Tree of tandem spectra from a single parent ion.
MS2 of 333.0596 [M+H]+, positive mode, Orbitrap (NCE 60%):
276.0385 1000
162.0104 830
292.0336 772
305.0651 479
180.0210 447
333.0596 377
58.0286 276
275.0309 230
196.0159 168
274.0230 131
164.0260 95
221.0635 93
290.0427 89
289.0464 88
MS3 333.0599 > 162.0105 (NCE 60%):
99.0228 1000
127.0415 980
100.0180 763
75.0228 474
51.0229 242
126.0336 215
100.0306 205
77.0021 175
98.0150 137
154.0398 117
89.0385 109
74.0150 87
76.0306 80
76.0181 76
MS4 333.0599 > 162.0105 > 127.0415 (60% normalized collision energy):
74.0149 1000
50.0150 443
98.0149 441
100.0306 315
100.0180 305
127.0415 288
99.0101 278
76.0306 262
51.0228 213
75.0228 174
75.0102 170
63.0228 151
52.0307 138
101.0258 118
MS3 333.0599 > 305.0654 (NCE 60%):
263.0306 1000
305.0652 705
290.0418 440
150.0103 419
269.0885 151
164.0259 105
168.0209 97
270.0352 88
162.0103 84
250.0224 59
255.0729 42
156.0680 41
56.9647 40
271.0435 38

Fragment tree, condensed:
C17H12ClF2N2O+ -(C8H7F2NO)-> C9H5ClN+ -(Cl)-> C9H5N+
C17H12ClF2N2O+ -(CO)-> C16H12ClF2N2+
{"formula": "C17H11ClF2N2O", "smiles": "CNC(=O)c1cc(-c2c(F)cccc2F)nc2ccc(Cl)cc12"}
